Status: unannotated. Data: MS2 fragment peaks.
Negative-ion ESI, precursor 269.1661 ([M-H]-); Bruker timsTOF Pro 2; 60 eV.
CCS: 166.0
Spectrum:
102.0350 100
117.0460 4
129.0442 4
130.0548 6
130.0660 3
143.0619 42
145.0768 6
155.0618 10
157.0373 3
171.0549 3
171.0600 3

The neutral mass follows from [M-H]- as 269.1661 + 1.0073 = 270.1734 Da.
Formula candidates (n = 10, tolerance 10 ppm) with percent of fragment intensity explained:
C17H22N2O +0.6 ppm, 94%
C7H20F2N8O +2.1 ppm, 13%
C15H27O2P -5.5 ppm, 33%
C16H27ClO -6.2 ppm, 33%
C10H19FN8 +6.3 ppm, 68%
Most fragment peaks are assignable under C17H22N2O, so it is kept (+0.6 ppm, RDBE 8).
Here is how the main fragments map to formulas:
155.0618 C10H7N2-, loss of C7H14O
145.0768 C9H9N2-, loss of C8H12O
143.0619 C9H7N2-, loss of C8H14O
130.0548 C8H6N2-, loss of C9H15O
129.0442 C8H5N2-, loss of C9H16O
Observed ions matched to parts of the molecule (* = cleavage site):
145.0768 *Nc1c(C)[nH]c2ccccc12
143.0619 *Nc1c(C)[nH]c2ccccc12
130.0548 *Nc1c(*)[nH]c2ccccc12
129.0442 *Nc1c(*)[nH]c2ccccc12
Our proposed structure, C=CCC(C)(C)CC(=O)Nc1c(C)[nH]c2ccccc12, matches the formula C17H22N2O.
